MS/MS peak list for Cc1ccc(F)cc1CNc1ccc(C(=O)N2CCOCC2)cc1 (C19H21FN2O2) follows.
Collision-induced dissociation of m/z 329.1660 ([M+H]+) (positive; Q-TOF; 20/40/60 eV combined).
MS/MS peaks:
m/z          INTENSITY    ion
--------------------------------------
70.0289      4            C3H4NO+
77.0387      7            C6H5+
92.0497      2            C6H6N+
103.0545     11           C8H7+
114.0554     7            C5H8NO2+
120.0447     10           C7H6NO+
123.0610     100          C8H8F+
242.0985     97           C15H13FNO+
329.1666     57           C19H22FN2O2+
CCS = 184.9
